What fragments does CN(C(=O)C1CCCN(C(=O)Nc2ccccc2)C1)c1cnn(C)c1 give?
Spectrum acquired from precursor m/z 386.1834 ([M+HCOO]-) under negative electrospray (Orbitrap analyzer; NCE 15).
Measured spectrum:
44.9977(0.08); 92.0502(0.03); 110.0607(0.06); 247.1194(0.04); 340.1773(1.00)
